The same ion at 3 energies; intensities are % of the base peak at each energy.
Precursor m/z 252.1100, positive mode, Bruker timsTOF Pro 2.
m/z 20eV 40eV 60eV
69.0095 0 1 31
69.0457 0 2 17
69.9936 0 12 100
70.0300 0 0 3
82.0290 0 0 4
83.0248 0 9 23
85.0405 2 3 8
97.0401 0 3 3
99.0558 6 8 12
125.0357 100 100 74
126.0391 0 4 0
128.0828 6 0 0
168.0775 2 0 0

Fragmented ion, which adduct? [M+H]+. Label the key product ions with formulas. 125.0357 C5H5N2O2+, 99.0558 C4H7N2O+, 83.0248 C3H3N2O+, 69.0457 C3H5N2+, 69.0095 C2HN2O+. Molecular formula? C10H13N5O3. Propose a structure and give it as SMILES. N(C(=O)Nc1cc(C)on1)C(C)c1nc(C)no1. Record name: 1-[1-(3-methyl-1,2,4-oxadiazol-5-yl)ethyl]-3-(5-methyl-1,2-oxazol-3-yl)urea.
